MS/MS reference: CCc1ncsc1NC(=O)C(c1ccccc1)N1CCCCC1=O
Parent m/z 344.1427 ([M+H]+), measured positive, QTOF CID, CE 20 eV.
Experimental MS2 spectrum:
129.0488:19 188.1078:54 216.1027:100 217.0803:19 344.1434:45
